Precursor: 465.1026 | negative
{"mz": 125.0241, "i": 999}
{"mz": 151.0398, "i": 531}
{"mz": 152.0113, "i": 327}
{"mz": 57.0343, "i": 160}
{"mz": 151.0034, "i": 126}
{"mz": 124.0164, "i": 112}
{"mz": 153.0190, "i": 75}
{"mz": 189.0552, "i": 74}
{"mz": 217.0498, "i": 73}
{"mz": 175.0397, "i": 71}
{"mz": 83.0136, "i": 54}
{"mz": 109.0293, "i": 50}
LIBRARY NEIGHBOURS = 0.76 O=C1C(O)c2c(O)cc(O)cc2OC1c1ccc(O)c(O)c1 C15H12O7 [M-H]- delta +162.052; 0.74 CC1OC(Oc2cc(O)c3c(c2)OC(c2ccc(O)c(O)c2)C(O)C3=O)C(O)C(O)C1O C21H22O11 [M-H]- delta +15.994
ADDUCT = [M-H]-
NEUTRAL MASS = 466.1111
FORMULA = C21H22O12
FRAGMENTS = 152.0113 C7H4O4-; 151.0398 C8H7O3-; 151.0034 C7H3O4-; 125.0241 C6H5O3-; 57.0343 C3H5O-
INSTRUMENT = Orbitrap ID-X
COLLISION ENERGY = NCE 60
